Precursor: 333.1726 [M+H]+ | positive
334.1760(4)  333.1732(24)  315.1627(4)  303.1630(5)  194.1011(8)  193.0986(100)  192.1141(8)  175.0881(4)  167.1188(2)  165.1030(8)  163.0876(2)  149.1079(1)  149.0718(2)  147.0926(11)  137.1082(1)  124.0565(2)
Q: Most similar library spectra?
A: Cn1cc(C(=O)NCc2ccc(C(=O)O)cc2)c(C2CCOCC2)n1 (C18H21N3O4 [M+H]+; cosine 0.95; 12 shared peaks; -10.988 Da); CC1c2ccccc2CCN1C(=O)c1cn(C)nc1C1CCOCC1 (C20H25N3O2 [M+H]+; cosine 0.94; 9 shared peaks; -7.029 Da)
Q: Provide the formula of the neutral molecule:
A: C17H21FN4O2
Q: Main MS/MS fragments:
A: 315.1627 C17H20FN4O+, 303.1630 C16H20FN4O+, 193.0986 C10H13N2O2+
Q: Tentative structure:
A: CC(NC(=O)c1cn(C)nc1C1CCOCC1)c1cncc(F)c1
Q: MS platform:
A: Bruker timsTOF Pro 2
Q: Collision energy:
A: 20 eV
Q: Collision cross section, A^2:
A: 174.9
